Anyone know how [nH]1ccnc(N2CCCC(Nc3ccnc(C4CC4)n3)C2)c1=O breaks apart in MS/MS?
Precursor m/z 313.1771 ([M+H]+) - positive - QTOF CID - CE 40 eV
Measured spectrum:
119.062 79;
136.051 56;
148.088 248;
150.067 109;
174.103 289;
178.098 1000;
202.135 829;
313.178 79
CCS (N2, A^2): 172.3
